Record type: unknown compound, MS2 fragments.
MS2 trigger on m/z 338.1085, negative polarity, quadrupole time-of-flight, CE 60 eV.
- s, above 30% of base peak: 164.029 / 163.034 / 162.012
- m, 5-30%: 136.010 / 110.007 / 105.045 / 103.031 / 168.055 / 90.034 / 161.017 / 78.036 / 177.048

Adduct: [M-H]-
Precursor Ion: C17H16N5OS-
Fragments: 164.029 C7H6N3S-; 163.034 C8H7N2S-; 162.012 C7H4N3S-; 161.017 C8H5N2S-; 136.010 C6H4N2S-; 105.045 C6H5N2-; 103.031 C6H3N2-; 90.034 C6H4N-
Formula: C17H17N5OS
Rdbe: 12
Smiles: Cc1cc2c(NC3CCN(C(=O)c4ccccn4)C3)ncnc2s1
